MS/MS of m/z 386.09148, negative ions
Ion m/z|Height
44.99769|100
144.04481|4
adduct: [M+HCOO]-
neutral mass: 341.0931
candidate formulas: C18H16ClN3O2 (+0.5 ppm), C13H21F2NO3S2 (+0.5 ppm), C9H17F5N3O3P (+1.5 ppm), C14H17FN3O4P (-2.3 ppm), C16H21ClNO3P (-4.3 ppm); 38 CHNOPSFCl formulas within 5 ppm
formula: C18H16ClN3O2
fragments: 144.04481 C9H6NO-
rdbe: 12
smiles: O=C(NCc1ccc(Cl)cc1)NCc1ccc(-c2ccoc2)nc1
instrument: Orbitrap ID-X
collision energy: 60% (normalized)
